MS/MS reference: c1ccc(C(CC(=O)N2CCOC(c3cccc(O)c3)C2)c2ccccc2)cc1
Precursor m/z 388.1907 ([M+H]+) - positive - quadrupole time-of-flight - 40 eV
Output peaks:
152.062|5.8;165.070|5.9;166.078|3.1;167.086|100.0;180.102|13.6
